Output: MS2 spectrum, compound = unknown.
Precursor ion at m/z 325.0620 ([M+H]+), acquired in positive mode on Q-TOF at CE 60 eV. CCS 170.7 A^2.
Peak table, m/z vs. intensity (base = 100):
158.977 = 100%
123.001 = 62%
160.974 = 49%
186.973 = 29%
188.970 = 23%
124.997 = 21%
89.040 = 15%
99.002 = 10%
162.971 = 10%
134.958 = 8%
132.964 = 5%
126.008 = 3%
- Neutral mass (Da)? 324.0545
- m/z 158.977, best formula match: C7H5Cl2+
- Best-fit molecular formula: C14H14Cl2N4O
- SMILES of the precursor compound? Cc1ccc(C(=O)N2CCC(c3nnc[nH]3)C2)c(Cl)c1Cl
